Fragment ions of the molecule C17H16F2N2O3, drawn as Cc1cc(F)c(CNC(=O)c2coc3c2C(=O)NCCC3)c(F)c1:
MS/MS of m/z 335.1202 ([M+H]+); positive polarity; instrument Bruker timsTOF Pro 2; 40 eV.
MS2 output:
moz: [141.0519,150.0195,160.0400,178.0508]
rel_int: [39.5,6.2,33.2,100.0]
